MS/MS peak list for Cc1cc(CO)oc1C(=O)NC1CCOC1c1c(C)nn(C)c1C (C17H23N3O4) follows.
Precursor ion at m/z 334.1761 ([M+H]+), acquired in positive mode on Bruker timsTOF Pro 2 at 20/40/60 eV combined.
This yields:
83.0493 15
95.0493 5
109.0650 5
111.0920 9
123.0921 10
139.0396 100
178.1348 4
179.1202 6
206.0818 5
224.0925 60
288.1707 9
316.1659 9
334.1762 18
CCS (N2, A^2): 182.8
